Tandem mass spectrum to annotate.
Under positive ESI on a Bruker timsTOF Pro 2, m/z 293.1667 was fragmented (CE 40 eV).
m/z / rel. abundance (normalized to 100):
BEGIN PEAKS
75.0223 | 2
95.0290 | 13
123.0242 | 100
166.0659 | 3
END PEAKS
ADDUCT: [M+H]+
PRECURSOR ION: C16H22FN2O2+
FRAGMENTS: 123.0242 C7H4FO+; 95.0290 C6H4F+
FORMULA: C16H21FN2O2
SMILES: CCC(C)C(=O)N1CCN(C(=O)c2ccc(F)cc2)CC1
